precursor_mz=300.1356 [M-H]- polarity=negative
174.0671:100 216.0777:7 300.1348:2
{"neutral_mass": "301.1426", "formula": "C16H19N3O3", "fragments": "216.0777 C11H10N3O2-; 174.0671 C9H8N3O-", "groups": "amide; alcohol; benzene ring; imidazole", "smiles": "O=C(CC1(O)CCCC1)Nc1cccc(-n2cc[nH]c2=O)c1", "instrument": "Bruker timsTOF Pro 2", "collision_energy": "stepped 20/40/60 eV", "ccs": "178.0"}
